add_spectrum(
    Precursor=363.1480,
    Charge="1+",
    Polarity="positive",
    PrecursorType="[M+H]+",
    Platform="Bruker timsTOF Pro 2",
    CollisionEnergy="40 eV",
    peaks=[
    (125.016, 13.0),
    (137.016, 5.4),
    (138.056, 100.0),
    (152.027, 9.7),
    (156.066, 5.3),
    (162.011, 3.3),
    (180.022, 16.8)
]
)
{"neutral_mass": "362.1397", "precursor_ion": "C19H24ClN2O3+", "fragments": "180.022 C9H7ClNO+; 138.056 C7H8NO2+; 125.016 C7H6Cl+", "formula": "C19H23ClN2O3", "rdbe": "9", "groups": "amide; benzene ring; morpholine; aryl chloride", "smiles": "CC(C)c1cc(C(=O)N2CC(c3ccccc3Cl)OCC2(C)C)no1"}
